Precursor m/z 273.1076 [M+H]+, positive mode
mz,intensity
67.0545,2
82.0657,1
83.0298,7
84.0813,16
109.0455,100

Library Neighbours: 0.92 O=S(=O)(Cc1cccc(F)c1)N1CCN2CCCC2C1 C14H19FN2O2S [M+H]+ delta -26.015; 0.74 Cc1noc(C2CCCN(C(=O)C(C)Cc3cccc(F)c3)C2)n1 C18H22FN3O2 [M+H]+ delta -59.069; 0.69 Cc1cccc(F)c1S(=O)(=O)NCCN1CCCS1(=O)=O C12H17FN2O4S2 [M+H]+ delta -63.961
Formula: C12H17FN2O2S
Fragments: 109.0455 C7H6F+; 84.0813 C5H10N+
Smiles: NCC(NS(=O)(=O)Cc1ccccc1F)C1CC1
Instrument: Bruker timsTOF Pro 2
Collision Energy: 40 eV
Ccs: 158.9
